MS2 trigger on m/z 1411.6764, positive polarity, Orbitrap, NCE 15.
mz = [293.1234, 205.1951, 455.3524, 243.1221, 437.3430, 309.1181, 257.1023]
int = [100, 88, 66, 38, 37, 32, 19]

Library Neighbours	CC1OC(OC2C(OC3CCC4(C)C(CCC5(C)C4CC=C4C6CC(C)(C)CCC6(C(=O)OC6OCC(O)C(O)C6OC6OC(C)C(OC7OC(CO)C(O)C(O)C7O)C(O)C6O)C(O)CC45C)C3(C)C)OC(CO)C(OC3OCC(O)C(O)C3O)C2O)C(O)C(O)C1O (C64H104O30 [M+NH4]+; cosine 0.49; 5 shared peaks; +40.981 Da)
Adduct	[M+H]+
Formula	C66H106O32
Fragments	309.1181 C12H21O9+; 293.1234 C12H21O8+; 257.1023 C12H17O6+
Class	Prenol lipids / Terpene glycosides
Smiles	C1(OC(=O)C23CCC(C)(C)CC2C2=CCC4C5(C)CCC(OC6OC(C(=O)O)C(O)C(O)C6OC6OC(CO)C(O)C(OC7OC(C)C(O)C(O)C7O)C6O)C(C)(CO)C5CCC4(C)C2(C)CC3)OC(CO)C(O)C(O)C1OC1OC(C)C(OC2OC(C)C(O)C(O)C2O)C(O)C1O
